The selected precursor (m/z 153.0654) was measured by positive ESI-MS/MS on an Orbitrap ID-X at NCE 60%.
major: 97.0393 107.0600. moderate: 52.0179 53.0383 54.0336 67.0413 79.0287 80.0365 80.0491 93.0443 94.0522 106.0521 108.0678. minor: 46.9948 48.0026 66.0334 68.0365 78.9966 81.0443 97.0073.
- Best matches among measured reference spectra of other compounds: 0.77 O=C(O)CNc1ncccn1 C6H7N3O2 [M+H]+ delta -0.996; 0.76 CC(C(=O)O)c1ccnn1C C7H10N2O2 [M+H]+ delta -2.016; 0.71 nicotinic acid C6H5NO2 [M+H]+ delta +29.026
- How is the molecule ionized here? [M+H]+
- What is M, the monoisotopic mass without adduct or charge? 152.0586
- Anyone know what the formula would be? C7H8N2O2
- Which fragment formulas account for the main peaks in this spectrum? 108.0678 C6H8N2+; 107.0600 C6H7N2+; 106.0521 C6H6N2+; 94.0522 C5H6N2+; 79.0287 C4H3N2+
- Propose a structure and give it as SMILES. O=C(O)CCc1cnccn1
- Compound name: 3-(Pyrazin-2-yl)propanoic acid
